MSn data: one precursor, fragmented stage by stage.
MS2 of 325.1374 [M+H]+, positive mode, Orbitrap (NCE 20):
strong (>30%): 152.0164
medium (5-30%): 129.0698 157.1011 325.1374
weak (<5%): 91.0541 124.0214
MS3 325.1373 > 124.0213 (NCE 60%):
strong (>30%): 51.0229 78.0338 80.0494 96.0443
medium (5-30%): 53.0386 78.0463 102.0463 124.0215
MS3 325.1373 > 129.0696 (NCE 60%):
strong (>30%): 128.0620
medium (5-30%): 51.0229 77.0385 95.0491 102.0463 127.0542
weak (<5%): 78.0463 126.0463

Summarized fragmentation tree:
C19H21N2OS+ -(C13H15NO)-> C6H6NS+
C19H21N2OS+ -(C9H12N2OS)-> C10H9+
formula	C19H20N2OS
smiles	CSc1ncccc1C(=O)N1CC2(CC(c3ccccc3)C2)C1
